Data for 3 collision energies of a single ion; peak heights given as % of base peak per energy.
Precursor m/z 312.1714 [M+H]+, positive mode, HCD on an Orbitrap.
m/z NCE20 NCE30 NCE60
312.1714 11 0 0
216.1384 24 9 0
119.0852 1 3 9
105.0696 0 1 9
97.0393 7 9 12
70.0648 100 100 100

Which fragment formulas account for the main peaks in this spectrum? 216.1384 C14H18NO+, 97.0393 C4H5N2O+, 70.0648 C4H8N+. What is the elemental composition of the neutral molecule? C18H21N3O2. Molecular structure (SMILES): Cc1cccc(CCC(=O)N2CCC(Oc3ncccn3)C2)c1.
